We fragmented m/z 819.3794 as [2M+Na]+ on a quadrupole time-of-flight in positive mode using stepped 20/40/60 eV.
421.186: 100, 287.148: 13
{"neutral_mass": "398.1954", "formula": "C21H26N4O4", "fragments": "287.148 C13H20N4NaO2+", "groups": "amide, phenol, benzene ring, morpholine, pyrazole", "smiles": "Cc1cccc(C(=O)NCC2CCn3ncc(C(=O)N4CCOCC4)c3C2)c1O", "name": "2-hydroxy-3-methyl-N-{[3-(morpholine-4-carbonyl)-4H,5H,6H,7H-pyrazolo[1,5-a]pyridin-5-yl]methyl}benzamide"}
